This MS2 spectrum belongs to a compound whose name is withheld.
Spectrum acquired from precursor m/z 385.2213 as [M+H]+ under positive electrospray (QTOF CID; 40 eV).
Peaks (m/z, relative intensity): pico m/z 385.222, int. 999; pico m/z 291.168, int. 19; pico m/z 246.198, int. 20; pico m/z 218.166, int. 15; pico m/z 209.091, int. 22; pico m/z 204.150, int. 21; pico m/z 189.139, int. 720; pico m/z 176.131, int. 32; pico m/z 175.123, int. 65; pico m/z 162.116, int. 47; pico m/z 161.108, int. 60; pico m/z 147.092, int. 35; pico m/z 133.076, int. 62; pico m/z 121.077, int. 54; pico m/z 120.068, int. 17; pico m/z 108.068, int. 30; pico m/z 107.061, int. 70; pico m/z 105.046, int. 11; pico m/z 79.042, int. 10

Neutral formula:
C19H27F3N4O
Functional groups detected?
lactam, tertiary amine, pyridine, piperidine, trifluoromethyl
What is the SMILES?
CN(CCC1CCN(c2ccncc2)CC1)C1CCN(CC(F)(F)F)C1=O
